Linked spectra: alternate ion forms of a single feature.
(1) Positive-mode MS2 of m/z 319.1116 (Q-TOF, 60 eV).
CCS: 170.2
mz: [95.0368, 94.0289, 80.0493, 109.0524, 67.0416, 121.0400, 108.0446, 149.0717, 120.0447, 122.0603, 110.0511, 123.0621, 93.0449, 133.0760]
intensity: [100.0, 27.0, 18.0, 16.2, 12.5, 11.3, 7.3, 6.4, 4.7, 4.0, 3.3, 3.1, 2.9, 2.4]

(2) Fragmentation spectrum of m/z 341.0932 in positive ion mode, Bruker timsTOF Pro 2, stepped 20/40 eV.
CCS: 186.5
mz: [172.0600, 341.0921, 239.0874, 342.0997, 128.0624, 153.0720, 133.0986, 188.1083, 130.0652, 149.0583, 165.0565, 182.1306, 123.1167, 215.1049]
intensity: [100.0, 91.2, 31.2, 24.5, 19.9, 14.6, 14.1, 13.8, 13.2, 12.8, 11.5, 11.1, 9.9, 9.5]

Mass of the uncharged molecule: 318.1043 from 319.1116 as [M+H]+; 318.1040 from 341.0932 as [M+Na]+.
FORMULA	C16H18N2O3S
FRAGMENTS	from the [M+Na]+ precursor, 172.0600 C8H9N2NaO+
SMILES	Cc1ccc(S(=O)(=O)N2CC(C)Oc3ncccc32)c(C)c1
